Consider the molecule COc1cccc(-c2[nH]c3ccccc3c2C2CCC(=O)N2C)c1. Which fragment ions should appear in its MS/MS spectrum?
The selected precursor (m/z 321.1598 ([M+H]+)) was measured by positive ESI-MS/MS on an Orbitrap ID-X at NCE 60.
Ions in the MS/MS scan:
moderate [5-30%]	132.044 204.080 205.088 230.096 231.104 234.090 246.092 262.123
intense [>30%]	232.075 233.084 247.099 248.107
